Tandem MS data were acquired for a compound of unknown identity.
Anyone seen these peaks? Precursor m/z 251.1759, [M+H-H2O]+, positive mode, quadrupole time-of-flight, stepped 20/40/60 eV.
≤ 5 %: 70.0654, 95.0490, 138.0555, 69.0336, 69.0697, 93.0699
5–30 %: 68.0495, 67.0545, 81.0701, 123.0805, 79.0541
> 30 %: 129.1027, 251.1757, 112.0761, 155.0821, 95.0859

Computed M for [M+H-H2O]+: 251.1759 + 17.0033 = 268.1792
10 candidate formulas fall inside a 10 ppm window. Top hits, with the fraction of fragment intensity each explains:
C14H24N2O3 +1.8 ppm, 96%
C8H25N6O2P +5.7 ppm, 77%
C7H21FN8O2 +7.6 ppm, 82%
Formula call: C14H24N2O3 | +1.8 ppm | RDBE 4
Which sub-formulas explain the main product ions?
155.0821 C7H11N2O2+, loss of C7H12
129.1027 C6H13N2O+, loss of C8H10O
112.0761 C6H10NO+, loss of C8H13NO
95.0859 C7H11+, loss of C7H12N2O2
68.0495 C4H6N+, loss of C10H17NO2
Likely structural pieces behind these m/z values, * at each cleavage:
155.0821 *C(=O)N1CCC(CC(N)=O)C1
129.1027 *N1CCC(CC(N)=O)C1
95.0859 *CC1(*)CCCCC1
68.0495 *C1CCN(*)C1
Note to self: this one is NC(=O)CC1CCN(C(=O)CC2(O)CCCCC2)C1, C14H24N2O3.
